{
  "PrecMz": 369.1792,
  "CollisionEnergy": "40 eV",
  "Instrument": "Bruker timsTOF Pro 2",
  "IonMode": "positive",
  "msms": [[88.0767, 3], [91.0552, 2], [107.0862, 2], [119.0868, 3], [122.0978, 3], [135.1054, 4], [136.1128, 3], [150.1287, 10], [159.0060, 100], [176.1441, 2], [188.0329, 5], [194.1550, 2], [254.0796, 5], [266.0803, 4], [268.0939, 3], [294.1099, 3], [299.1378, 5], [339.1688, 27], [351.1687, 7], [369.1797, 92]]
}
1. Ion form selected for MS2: [M+H]+
2. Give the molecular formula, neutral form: C19H23F3N2O2
3. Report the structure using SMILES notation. CCN1CC2(CCN(C(=O)c3ccc(F)c(F)c3F)CC2)C2COCC21
4. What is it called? (3aR,6aS)-1-ethyl-1'-(2,3,4-trifluorobenzoyl)-hexahydrospiro[furo[3,4-b]pyrrole-3,4'-piperidine]
